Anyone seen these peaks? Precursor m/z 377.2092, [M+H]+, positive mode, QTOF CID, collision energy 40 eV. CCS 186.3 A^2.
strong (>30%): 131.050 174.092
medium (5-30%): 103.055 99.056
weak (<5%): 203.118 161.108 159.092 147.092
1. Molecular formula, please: C21H24N6O
2. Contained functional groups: lactam, tertiary amine, benzene ring
3. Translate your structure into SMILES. Cc1cccc(C)c1-n1nnnc1CN1CCNC(=O)CC1c1ccccc1
4. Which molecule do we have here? 1-{[1-(2,6-dimethylphenyl)-1H-1,2,3,4-tetrazol-5-yl]methyl}-7-phenyl-1,4-diazepan-5-one
